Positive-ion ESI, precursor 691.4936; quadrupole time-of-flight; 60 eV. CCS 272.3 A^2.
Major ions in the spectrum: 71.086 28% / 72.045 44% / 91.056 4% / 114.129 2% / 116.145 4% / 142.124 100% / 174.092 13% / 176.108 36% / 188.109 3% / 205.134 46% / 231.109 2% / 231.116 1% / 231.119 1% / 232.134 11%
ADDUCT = [2M+H]+
NEUTRAL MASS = 345.2416
FORMULA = C20H31N3O2
FRAGMENTS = 205.134 C12H17N2O+, 142.124 C8H16NO+, 72.045 C3H6NO+
RDBE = 7
SMILES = CCC(CC)N(CC)C(=O)NCC1CC(=O)N(C)C1c1ccccc1
